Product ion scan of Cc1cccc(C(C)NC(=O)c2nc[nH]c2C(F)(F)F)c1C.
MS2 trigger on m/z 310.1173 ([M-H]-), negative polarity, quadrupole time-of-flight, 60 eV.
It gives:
S (over 30%): 138.011; 234.068; 235.075; 248.084
M (5 to 30%): 206.073; 119.025; 106.999; 134.009; 88.001; 135.017; 183.093; 233.064; 139.031; 111.000; 154.066; 133.002
Ion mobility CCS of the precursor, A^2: 173.7
